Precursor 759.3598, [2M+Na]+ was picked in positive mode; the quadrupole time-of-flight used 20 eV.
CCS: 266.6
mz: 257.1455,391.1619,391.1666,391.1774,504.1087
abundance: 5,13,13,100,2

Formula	C20H24N4O3
